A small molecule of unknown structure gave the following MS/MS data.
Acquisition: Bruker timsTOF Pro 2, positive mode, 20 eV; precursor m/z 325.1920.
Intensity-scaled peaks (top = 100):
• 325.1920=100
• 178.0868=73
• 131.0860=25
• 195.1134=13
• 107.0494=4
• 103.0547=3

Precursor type [M+H]+; M(neutral) = 325.1920 - 1.0073 = 324.1847 Da.
27 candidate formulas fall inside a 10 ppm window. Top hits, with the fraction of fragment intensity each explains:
C17H25FN2O3 -0.6 ppm, 100%
C18H29O3P -2.2 ppm, 27%
C19H29ClO2 -2.7 ppm, 27%
C20H24N2O2 +2.9 ppm, 100%
C17H28N2O2S -7.5 ppm, 100%
Tied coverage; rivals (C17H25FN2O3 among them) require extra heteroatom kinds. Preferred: C20H24N2O2, +2.9 ppm, RDBE 10.
Proposed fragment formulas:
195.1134 C10H15N2O2+, loss of C10H10
178.0868 C10H12NO2+, loss of C10H13N
131.0860 C10H11+, loss of C10H14N2O2
107.0494 C7H7O+, loss of C13H18N2O
Annotation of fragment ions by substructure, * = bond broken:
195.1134 *NCc1ccccc1OCC(=O)NC
178.0868 *Cc1ccccc1OCC(=O)NC
131.0860 *CC1(c2ccccc2)CC1
Note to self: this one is CNC(=O)COc1ccccc1CNCC1(c2ccccc2)CC1, C20H24N2O2.
